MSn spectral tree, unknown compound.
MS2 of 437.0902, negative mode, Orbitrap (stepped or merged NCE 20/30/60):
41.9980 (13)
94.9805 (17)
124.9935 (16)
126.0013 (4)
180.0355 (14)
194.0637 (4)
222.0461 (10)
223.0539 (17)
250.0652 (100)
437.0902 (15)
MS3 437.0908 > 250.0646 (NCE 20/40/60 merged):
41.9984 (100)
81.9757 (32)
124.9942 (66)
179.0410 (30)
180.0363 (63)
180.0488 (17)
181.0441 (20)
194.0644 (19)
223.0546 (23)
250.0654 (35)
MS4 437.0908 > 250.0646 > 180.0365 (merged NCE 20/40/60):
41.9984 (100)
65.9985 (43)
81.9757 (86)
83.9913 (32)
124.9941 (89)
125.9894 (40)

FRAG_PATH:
C19H16F3N4O3S- -(C8H4F3NO)-> C11H12N3O2S- -(C3H4NO)-> C8H8N2OS-
1. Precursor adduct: [M-H]-
2. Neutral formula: C19H17F3N4O3S
3. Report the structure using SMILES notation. O=C(Cn1ncc2c(c1=O)N(CC1CC1)C(=O)CS2)Nc1ccccc1C(F)(F)F
